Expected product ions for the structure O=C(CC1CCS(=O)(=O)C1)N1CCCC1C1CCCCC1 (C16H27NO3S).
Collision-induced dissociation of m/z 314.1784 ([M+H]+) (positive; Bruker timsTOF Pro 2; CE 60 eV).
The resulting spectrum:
(123.9956,100%)
(95.0859,98%)
(81.0702,69%)
(220.1700,68%)
(133.0325,65%)
(84.0446,59%)
(179.0017,48%)
(67.0545,44%)
